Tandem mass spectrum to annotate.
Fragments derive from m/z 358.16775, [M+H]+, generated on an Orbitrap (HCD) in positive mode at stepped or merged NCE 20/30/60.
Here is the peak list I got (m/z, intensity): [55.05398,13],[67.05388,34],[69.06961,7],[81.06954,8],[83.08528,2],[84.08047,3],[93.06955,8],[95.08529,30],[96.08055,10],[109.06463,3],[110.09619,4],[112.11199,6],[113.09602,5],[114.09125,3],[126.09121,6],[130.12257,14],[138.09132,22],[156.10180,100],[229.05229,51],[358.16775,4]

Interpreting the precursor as [M+H]+ gives M = 358.16775 - 1.0073, i.e. 357.1605 Da.
formula_candidates=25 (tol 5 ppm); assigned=C18H20FN5O2; error=+1.0 ppm; rdbe=11
The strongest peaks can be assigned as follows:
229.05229 C11H6FN4O+, loss of C7H15NO
156.10180 C8H14NO2+, loss of C10H7FN4
138.09132 C8H12NO+, loss of C10H9FN4O
95.08529 C7H11+, loss of C11H10FN5O2
67.05388 C5H7+, loss of C13H14FN5O2
The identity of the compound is N#Cc1c(F)cccc1-n1ccc(NC(=O)N2CCC(CCO)CC2)n1, formula C18H20FN5O2.
